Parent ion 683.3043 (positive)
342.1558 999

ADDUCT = [2M+H]+
FORMULA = C17H19N5O3
FRAGMENTS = 342.1558 C17H20N5O3+
INSTRUMENT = Bruker timsTOF Pro 2
COLLISION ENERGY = 20 eV
CCS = 247.3
